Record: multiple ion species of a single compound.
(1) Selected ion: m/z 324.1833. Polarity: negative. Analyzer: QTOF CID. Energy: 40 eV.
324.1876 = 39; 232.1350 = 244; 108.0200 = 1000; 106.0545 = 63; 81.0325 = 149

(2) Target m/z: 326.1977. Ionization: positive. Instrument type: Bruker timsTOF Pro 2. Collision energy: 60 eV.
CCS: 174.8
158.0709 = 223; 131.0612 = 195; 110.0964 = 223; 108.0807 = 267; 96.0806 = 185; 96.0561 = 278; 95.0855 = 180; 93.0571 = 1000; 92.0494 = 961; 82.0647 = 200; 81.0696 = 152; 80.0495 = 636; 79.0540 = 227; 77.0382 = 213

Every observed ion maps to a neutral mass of 325.1906 from 324.1833 as [M-H]-; 325.1904 from 326.1977 as [M+H]+.
What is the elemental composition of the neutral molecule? C18H23N5O
For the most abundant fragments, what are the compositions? from the [M+H]+ precursor, 108.0807 C7H10N+; 96.0561 C4H6N3+; 93.0571 C6H7N+; 92.0494 C6H6N+; 80.0495 C5H6N+
What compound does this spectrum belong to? (1R,2S)-2-(piperidin-4-yl)-N-{1-[(pyridin-4-yl)methyl]-1H-pyrazol-4-yl}cyclopropane-1-carboxamide
SMILES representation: O=C(Nc1cnn(Cc2ccncc2)c1)C1CC1C1CCNCC1
